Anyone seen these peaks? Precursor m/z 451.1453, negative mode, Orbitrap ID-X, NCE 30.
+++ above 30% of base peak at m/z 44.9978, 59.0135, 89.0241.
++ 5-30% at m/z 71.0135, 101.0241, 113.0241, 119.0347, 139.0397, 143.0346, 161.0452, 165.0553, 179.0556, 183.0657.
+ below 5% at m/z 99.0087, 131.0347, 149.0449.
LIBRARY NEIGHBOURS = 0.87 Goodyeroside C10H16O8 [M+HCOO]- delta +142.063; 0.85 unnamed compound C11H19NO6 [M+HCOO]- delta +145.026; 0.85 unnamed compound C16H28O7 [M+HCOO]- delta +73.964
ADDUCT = [M+HCOO]-
FORMULA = C17H26O11
FRAGMENTS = 183.0657 C9H11O4-, 179.0556 C6H11O6-, 165.0553 C9H9O3-, 119.0347 C4H7O4-, 89.0241 C3H5O3-, 71.0135 C3H3O2-, 59.0135 C2H3O2-, 44.9978 CHO2-
DIAGNOSTIC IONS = 113.0241 = hexuronic-acid or hexose ring fragment, 59.0135 = acetate or sugar cross-ring ion
SMILES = CC(=O)OC1(C)CC(O)C2(O)C=COC(OC3OC(CO)C(O)C(O)C3O)C12
NAME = 8-O-Acetylharpagide
